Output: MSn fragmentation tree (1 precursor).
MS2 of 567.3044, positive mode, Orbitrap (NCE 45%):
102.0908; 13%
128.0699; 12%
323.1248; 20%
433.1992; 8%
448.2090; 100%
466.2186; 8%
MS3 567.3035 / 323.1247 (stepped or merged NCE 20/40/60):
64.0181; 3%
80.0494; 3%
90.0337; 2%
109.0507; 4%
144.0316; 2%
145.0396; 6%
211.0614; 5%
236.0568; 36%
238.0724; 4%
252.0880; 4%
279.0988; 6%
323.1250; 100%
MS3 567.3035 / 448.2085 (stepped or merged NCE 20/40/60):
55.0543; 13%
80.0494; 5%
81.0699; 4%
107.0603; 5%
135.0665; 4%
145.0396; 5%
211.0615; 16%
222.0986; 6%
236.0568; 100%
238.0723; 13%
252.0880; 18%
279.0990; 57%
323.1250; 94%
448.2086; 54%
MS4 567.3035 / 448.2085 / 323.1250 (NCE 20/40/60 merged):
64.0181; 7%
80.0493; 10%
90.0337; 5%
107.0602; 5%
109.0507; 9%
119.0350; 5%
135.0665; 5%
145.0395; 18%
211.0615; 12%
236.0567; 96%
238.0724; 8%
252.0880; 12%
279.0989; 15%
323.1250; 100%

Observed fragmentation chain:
C28H39N8O5+, minus C12H24N2O3 gives C16H15N6O2+
C28H39N8O5+, minus C5H13NO2 gives C23H26N7O3+, minus C7H11NO gives C16H15N6O2+
1. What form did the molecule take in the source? [M+H]+
2. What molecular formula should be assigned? C28H38N8O5
3. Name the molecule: HDACs/mTOR Inhibitor 1
4. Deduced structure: CC1CN(C(=O)Nc2ccc(-c3nc(N4CCOCC4)c4cnn(CCCCCCC(=O)NO)c4n3)cc2)CCO1
